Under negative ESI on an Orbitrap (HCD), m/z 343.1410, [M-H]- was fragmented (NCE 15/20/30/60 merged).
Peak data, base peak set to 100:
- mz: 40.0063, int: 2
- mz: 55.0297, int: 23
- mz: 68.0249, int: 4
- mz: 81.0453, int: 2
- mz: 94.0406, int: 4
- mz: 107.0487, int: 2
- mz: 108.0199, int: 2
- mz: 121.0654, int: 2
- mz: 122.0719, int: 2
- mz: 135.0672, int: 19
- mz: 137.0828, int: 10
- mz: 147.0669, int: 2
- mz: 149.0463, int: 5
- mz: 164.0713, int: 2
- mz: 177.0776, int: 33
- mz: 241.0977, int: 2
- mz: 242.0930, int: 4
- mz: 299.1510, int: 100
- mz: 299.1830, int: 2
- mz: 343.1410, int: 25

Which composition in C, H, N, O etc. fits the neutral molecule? C17H20N4O4
Proposed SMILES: COc1cc(C)c(C(=O)N2CCCC2c2nncn2C)cc1C(=O)O
